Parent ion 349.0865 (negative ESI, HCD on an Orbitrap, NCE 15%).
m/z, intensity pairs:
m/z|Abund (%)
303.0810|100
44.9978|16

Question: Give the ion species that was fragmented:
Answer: [M+HCOO]-
Question: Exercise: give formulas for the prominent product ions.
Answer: 303.0810 C15H15N2O3S-
Question: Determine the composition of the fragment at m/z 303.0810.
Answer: C15H15N2O3S-
Question: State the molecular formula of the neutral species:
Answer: C15H16N2O3S
Question: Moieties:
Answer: amide; pyridine; thiophene
Question: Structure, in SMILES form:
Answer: O=C(NCc1cccs1)c1ccnc(OC2CCOC2)c1
